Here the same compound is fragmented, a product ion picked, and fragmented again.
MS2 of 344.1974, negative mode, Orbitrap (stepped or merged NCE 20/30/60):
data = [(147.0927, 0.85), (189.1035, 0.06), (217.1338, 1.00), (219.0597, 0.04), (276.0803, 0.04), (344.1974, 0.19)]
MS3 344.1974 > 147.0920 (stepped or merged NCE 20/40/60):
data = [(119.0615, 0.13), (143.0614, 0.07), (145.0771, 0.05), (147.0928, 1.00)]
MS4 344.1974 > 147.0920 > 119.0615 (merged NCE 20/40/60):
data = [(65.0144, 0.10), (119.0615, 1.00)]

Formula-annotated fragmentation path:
C19H26N3O3- -(C10H15NO3)-> C9H11N2- -(C2H4)-> C7H7N2-
Adduct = [M-H]-
Formula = C19H27N3O3
Smiles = CC(C)C(=O)N1CCCc2ccc(NC(=O)NCC3CCCO3)cc21
